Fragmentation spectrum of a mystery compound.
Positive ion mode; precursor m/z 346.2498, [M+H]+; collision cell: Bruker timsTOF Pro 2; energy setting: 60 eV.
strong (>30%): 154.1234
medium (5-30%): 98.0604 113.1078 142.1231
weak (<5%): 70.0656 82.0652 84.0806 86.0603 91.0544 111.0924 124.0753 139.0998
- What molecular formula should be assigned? C20H31N3O2
- Deduced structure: O=C(CCN1CCCN(C(=O)C(C)(C)C)CC1)Nc1ccccc1C
- Proposed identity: 3-[4-(2,2-dimethylpropanoyl)-1,4-diazepan-1-yl]-N-(2-methylphenyl)propanamide
